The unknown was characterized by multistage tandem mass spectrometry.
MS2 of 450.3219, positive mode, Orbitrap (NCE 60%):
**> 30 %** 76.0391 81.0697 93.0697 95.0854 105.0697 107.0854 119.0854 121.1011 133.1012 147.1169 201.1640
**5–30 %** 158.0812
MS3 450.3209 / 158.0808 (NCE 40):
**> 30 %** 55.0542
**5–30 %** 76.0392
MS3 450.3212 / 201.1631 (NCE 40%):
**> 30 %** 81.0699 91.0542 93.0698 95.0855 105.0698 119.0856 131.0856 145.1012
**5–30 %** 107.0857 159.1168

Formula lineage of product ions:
C26H44NO5+, minus C19H32O2 gives C7H12NO3+
C26H44NO5+, minus C11H23NO5 gives C15H21+
{"adduct": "[M+H]+", "formula": "C26H43NO5", "class": "Lipids and lipid-like molecules > Steroids and steroid derivatives > Bile acids, alcohols and derivatives", "np_class": "Terpenoids; Steroids; Cholane steroids", "smiles": "CC(CCC(=O)NCC(=O)O)C1CCC2C3C(O)CC4CC(O)CCC4(C)C3CCC12C"}
